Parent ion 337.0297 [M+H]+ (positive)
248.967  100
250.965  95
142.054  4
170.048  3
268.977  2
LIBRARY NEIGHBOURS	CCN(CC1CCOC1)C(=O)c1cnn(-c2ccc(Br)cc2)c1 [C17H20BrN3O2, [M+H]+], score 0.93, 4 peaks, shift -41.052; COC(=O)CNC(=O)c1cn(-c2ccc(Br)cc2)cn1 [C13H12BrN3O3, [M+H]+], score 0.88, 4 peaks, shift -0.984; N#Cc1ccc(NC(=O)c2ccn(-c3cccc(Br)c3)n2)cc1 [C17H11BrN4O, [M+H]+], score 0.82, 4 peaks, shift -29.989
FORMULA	C13H13BrN4O2
SMILES	C(=O)(c1cn(-c2ccc(Br)cc2)cn1)N(C)CC(N)=O
INSTRUMENT	Bruker timsTOF Pro 2
COLLISION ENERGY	40 eV
CCS	171.5
